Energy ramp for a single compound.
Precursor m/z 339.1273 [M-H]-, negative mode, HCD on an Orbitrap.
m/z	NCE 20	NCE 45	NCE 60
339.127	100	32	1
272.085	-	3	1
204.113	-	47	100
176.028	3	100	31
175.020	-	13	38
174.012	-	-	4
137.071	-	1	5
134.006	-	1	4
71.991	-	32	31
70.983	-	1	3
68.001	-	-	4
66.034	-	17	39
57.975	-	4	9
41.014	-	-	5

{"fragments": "66.034 C4H4N-", "formula": "C18H20N4OS", "smiles": "CC(C)CC(C(=O)Nc1nc(-c2cccnc2)cs1)n1cccc1"}
